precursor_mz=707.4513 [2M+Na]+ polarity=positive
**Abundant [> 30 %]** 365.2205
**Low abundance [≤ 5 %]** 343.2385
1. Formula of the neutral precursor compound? C21H30N2O2
2. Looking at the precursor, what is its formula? C42H60N4NaO4+
3. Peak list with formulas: 365.2205 C21H30N2NaO2+
4. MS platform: Bruker timsTOF Pro 2
5. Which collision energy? 40 eV
6. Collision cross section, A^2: 262.7
